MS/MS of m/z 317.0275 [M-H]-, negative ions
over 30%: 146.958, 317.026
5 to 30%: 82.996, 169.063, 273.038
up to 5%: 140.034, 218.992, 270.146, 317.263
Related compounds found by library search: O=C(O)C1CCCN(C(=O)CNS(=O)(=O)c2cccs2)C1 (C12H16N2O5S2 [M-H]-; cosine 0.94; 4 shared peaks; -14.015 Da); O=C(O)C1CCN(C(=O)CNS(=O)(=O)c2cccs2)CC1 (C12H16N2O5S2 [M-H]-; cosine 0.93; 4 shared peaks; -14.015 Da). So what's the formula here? C11H14N2O5S2. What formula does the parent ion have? C11H13N2O5S2-. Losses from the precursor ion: CO2 (carbon dioxide) to 273.038. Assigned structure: O=C(CNS(=O)(=O)c1cccs1)NC1CC(C(=O)O)C1. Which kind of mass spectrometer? Bruker timsTOF Pro 2. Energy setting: 20 eV. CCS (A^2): 171.1.
